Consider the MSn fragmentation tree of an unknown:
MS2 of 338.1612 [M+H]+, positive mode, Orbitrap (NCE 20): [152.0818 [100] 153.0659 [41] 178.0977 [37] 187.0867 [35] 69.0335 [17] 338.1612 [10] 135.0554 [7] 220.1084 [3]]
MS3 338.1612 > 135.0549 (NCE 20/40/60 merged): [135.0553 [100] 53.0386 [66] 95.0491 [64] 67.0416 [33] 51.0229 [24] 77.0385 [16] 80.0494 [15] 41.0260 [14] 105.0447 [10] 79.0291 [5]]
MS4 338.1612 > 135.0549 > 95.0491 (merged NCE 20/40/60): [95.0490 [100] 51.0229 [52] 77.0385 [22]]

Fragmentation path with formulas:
C18H20N5O2+ -(C11H13N3O)-> C7H7N2O+ -(CN2)-> C6H7O+
Question: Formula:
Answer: C18H19N5O2
Question: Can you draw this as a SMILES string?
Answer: CC(Cc1nc(-c2ccccc2)no1)NC(=O)c1n[nH]c2c1CCC2
